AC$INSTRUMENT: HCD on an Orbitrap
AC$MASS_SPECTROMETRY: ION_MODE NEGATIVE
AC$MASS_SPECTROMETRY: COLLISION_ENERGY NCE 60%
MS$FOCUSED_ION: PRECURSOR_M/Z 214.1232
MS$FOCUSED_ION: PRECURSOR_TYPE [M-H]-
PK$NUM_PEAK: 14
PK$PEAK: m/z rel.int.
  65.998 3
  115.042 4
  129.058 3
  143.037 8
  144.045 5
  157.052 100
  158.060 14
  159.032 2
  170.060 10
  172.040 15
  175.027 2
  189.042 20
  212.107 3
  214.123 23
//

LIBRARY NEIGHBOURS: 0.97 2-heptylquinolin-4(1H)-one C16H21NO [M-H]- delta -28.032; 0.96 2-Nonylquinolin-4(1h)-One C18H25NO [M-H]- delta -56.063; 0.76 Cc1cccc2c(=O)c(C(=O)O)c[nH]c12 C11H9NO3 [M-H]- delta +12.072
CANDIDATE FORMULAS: C14H17NO (-2.5 ppm), C9H17F4N (+3.6 ppm), C7H14FN7 (+4.7 ppm)
FORMULA: C14H17NO
FRAGMENTS: 170.060 C11H8NO-; 158.060 C10H8NO-; 157.052 C10H7NO-; 144.045 C9H6NO-; 143.037 C9H5NO-; 129.058 C9H7N-; 115.042 C8H5N-
SMILES: CCCCCc1cc(=O)c2ccccc2[nH]1
NAME: 2-Pentyl-1H-quinolin-4-one
